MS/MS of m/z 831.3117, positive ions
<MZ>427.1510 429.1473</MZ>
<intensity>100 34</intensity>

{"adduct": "[2M+Na]+", "neutral_mass": "404.1615", "formula": "C20H25ClN4O3", "instrument": "Bruker timsTOF Pro 2", "collision_energy": "40 eV", "ccs": "278.9"}
